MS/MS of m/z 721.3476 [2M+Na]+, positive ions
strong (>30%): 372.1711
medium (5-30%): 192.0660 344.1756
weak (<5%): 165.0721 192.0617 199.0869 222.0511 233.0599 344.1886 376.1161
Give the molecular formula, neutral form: C18H24FN3O3. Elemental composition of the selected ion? C36H48F2N6NaO6+. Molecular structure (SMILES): CN1CCCN(C(=O)CN2CCCCC(O)C2=O)c2cc(F)ccc21. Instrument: Bruker timsTOF Pro 2. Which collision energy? 60 eV. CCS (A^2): 260.1.
